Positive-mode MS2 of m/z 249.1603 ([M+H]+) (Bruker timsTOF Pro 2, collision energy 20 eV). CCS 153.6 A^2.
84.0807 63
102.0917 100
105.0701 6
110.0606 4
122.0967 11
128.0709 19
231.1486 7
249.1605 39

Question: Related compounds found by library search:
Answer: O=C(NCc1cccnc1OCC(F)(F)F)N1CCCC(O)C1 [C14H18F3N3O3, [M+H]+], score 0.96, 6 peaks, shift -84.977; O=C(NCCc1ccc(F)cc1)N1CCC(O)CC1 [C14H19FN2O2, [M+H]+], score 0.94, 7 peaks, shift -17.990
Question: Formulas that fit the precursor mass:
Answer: C7H20N8S (-0.6 ppm), C14H20N2O2 (+2.2 ppm), C13H25ClO2 (-5.2 ppm), C7H17FN8O (+8.4 ppm); 7 CHNOPSFCl formulas within 10 ppm
Question: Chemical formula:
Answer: C14H20N2O2
Question: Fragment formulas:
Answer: 231.1486 C14H19N2O+; 128.0709 C6H10NO2+; 122.0967 C8H12N+; 102.0917 C5H12NO+; 84.0807 C5H10N+
Question: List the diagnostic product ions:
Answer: 84.0807 = tetrahydropyridinium (piperidine type)
Question: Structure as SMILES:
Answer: O=C(NCCc1ccccc1)N1CCCC(O)C1
